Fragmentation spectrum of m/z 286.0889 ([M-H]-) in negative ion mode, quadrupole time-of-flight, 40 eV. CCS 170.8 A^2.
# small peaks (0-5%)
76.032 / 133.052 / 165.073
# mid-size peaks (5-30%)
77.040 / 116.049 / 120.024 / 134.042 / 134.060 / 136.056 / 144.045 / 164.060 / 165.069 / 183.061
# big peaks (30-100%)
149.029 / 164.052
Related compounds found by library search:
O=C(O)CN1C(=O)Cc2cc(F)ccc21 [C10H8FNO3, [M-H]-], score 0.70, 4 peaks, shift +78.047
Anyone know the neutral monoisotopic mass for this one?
287.0958
Possible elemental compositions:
C10H22ClNO4S (+1.3 ppm), C16H14FNO3 (+1.4 ppm), C14H16F3NS (+2.2 ppm), C10H16F3NO5 (-6.6 ppm); 36 CHNOPSFCl formulas within 10 ppm
What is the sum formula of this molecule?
C16H14FNO3
Which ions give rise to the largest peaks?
164.052 C9H7FNO-, 149.029 C8H4FNO-, 136.056 C8H7FN-, 134.060 C8H8NO-, 134.042 C8H5FN-
Molecular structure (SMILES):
c1(CN(C)C(=O)c2cccc(C(=O)O)c2)ccc(F)cc1
